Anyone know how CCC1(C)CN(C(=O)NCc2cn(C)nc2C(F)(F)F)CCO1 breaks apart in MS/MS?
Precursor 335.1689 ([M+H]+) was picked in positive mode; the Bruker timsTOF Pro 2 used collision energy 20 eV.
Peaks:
# LESS ABUNDANT (5–30 %)
156.1024 163.0482 185.1287 267.1063 315.1630
# ABUNDANT (> 30 %)
130.1231 335.1697
Collision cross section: 173.0
